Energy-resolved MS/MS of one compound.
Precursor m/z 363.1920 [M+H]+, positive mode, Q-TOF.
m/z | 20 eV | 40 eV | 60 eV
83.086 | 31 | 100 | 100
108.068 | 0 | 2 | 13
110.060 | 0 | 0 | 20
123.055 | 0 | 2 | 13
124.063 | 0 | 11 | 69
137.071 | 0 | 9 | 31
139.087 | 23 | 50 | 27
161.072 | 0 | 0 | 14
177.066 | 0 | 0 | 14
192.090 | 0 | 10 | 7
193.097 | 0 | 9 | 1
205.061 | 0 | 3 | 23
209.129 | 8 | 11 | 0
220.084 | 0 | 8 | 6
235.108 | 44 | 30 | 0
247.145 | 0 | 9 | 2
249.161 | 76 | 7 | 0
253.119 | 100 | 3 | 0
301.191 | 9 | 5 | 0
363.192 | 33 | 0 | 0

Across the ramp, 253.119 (C12H17N2O4+) is the base peak at the low end and 83.086 (C6H11+) at the high end.
fragments	253.119 C12H17N2O4+, 249.161 C14H21N2O2+, 235.108 C12H15N2O3+, 209.129 C11H17N2O2+, 205.061 C10H9N2O3+, 192.090 C10H12N2O2+, 177.066 C9H9N2O2+, 161.072 C9H9N2O+
formula	C19H26N2O5
smiles	COc1ccc(NC(=O)C(C)(C)C(=O)O)cc1NC(=O)C1CCCCC1
